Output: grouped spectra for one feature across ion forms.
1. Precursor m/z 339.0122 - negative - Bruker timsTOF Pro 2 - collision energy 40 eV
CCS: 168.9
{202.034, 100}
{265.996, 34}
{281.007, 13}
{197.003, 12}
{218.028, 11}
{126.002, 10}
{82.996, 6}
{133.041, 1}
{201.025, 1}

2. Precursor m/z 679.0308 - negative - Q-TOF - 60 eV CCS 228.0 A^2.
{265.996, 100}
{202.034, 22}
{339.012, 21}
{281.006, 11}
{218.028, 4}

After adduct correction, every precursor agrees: 340.0195 from 339.0122 as [M-H]-; 340.0190 from 679.0308 as [2M-H]-.
Q: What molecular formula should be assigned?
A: C13H12N2O5S2
Q: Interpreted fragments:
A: from the [2M-H]- precursor, 281.006 C11H9N2O3S2-, 265.996 C11H8NO3S2-, 202.034 C11H8NOS-
Q: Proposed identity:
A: 2-[3-(thiophene-3-amido)benzenesulfonamido]acetic acid
Q: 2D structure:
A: O=C(O)CNS(=O)(=O)c1cccc(NC(=O)c2ccsc2)c1
